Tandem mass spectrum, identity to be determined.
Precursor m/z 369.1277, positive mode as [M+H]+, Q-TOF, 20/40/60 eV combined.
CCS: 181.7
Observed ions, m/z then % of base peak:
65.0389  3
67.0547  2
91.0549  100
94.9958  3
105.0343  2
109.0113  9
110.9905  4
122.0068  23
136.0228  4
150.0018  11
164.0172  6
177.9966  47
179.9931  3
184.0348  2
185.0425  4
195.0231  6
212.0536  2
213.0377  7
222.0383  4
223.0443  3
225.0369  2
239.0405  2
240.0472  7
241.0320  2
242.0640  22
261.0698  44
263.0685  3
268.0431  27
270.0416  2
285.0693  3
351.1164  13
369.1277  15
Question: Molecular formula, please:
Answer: C20H20N2O3S
Question: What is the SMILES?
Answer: C(OC1CCCC1NC(=O)c1ncoc1-c1cccs1)c1ccccc1
Question: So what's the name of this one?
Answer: N-[2-(benzyloxy)cyclopentyl]-5-(thiophen-2-yl)-1,3-oxazole-4-carboxamide
